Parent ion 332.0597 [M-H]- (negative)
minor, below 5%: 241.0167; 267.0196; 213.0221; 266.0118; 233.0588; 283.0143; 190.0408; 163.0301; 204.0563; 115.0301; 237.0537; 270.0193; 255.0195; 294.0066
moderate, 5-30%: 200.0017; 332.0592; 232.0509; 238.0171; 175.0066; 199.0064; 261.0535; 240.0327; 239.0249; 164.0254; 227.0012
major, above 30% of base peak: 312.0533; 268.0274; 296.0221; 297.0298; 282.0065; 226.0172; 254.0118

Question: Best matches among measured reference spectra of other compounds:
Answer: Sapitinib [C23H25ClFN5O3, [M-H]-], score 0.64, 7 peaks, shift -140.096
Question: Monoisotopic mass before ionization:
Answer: 333.0680
Question: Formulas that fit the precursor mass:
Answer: C14H9F2N5O3 (-1.1 ppm), C10H13F5N3O2P (+1.3 ppm), C13H17Cl2F4N (-1.3 ppm), C16H13ClFN3O2 (-3.2 ppm), C14H12ClF4N3 (+4.2 ppm); 41 CHNOPSFCl formulas within 5 ppm
Question: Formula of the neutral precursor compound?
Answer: C16H13ClFN3O2
Question: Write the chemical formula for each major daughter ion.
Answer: 312.0533 C16H11ClN3O2-, 297.0298 C15H8ClN3O2-, 296.0221 C15H7ClN3O2-, 282.0065 C14H5ClN3O2-, 268.0274 C14H7ClN3O-
Question: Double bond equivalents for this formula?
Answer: 11
Question: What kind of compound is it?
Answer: Organoheterocyclic compounds > Diazanaphthalenes > Benzodiazines
Question: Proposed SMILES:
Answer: c1c(OC)c(OC)cc2c(Nc3ccc(Cl)cc3F)ncnc12
Question: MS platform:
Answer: Orbitrap ID-X, MSn scans merged into one pseudo-MS2
Question: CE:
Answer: merged NCE 20/30/40/60
